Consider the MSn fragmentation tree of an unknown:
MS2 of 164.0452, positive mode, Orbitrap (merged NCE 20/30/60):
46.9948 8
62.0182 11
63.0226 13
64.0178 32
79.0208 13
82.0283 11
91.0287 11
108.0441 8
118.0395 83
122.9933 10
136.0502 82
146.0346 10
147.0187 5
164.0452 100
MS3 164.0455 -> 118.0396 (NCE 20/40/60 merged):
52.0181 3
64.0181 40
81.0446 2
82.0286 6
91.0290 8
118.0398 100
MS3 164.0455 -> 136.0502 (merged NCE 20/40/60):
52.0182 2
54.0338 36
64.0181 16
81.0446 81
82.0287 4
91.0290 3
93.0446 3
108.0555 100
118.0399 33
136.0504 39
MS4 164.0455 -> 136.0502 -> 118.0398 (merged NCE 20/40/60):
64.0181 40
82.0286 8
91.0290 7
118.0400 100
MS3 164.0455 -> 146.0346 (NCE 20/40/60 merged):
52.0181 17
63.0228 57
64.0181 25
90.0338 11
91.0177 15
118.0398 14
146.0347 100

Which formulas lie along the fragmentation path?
C7H6N3O2+ -(CH2O2)-> C6H4N3+
C7H6N3O2+ -(CO)-> C6H6N3O+ -(H2O)-> C6H4N3+
C7H6N3O2+ -(H2O)-> C7H4N3O+
Q: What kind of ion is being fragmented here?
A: [M+H]+
Q: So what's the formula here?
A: C7H5N3O2
Q: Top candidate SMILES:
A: n1cccc2c(C(=O)O)cnn12
